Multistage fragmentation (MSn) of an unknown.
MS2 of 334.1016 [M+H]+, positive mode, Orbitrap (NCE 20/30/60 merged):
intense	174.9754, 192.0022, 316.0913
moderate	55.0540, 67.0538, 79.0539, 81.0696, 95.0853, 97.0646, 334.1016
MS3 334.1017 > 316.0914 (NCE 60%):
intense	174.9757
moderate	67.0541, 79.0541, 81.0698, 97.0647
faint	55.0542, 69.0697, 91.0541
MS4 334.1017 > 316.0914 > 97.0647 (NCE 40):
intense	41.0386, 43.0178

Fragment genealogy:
C15H19ClF2NO3+ -(H2O)-> C15H17ClF2NO2+ -(C9H8ClF2NO)-> C6H9O+
1. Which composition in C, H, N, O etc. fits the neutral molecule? C15H18ClF2NO3
2. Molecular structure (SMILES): O=C(NC(CCO)C1CCOCC1)c1cc(F)c(F)cc1Cl
